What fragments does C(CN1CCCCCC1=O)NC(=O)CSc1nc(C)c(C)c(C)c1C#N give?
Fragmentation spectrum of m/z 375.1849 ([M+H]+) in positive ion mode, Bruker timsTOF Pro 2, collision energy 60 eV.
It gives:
over 30%: 140.1075 [C8H14NO+], 145.0764 [C9H9N2+], 191.0644 [C10H11N2S+]
5 to 30%: 91.0543, 118.0656 [C8H8N+], 147.0921 [C9H11N2+], 193.0604
up to 5%: 98.0607 [C5H8NO+], 112.1124 [C7H14N+], 116.0499 [C8H6N+], 117.0560 [C8H7N+], 164.0530 [C9H10NS+]
Collision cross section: 197.5
